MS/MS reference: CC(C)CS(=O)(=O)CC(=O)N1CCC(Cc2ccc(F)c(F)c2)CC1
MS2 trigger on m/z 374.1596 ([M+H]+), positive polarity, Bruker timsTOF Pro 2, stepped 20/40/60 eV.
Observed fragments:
(126.0917,0.13) [C7H12NO+], (127.0358,0.20) [C7H5F2+], (165.0516,0.07) [C10H7F2+], (166.0590,0.09) [C10H8F2+], (196.0935,0.10) [C11H12F2N+], (212.1250,0.24) [C12H16F2N+], (254.1353,0.22) [C14H18F2NO+], (374.1608,1.00) [C18H26F2NO3S+]
CCS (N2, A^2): 191.8
